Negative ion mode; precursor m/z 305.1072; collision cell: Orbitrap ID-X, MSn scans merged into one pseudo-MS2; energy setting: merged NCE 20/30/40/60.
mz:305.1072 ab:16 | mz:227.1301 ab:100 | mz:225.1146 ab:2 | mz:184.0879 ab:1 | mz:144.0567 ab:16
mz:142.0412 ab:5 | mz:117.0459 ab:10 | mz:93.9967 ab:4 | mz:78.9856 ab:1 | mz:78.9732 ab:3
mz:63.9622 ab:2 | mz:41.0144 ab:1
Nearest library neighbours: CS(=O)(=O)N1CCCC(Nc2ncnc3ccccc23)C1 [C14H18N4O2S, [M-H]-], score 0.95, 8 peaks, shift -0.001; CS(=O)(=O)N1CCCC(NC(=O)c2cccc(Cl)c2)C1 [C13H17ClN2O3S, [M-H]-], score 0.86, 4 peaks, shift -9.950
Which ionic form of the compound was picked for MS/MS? [M-H]-
Formulas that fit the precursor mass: C9H19ClN8S (+0.9 ppm), C14H18N4O2S (-1.9 ppm), C9H18F4N4OS (+2.4 ppm), C14H15F5N2 (-3.5 ppm), C9H21F2N2O5P (-3.7 ppm); 21 CHNOPSFCl formulas within 5 ppm
Elemental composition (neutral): C14H18N4O2S
Functional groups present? sulfonamide, benzene ring, pyrrolidine, pyrimidine
Candidate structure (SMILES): CS(=O)(=O)N1CCC(CNc2ncnc3ccccc23)C1
